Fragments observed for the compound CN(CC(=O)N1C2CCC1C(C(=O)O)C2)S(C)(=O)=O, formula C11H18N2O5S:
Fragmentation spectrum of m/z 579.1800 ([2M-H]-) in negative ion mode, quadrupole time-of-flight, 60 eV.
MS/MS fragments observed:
> 30 %	78.987	140.072
5–30 %	209.093	211.109
≤ 5 %	63.963
Collision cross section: 234.9
